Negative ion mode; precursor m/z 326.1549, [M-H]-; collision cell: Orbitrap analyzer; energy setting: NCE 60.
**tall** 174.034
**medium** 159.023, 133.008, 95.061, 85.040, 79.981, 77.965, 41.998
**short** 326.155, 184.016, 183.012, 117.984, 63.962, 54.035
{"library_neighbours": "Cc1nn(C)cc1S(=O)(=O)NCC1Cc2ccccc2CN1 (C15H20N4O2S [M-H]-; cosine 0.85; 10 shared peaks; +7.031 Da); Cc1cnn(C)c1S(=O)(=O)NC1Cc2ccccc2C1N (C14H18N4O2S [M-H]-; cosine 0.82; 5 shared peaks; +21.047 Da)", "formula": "C15H25N3O3S", "smiles": "Cc1nn(C)cc1S(=O)(=O)NC(=O)CC1CCC(C)(C)CC1"}
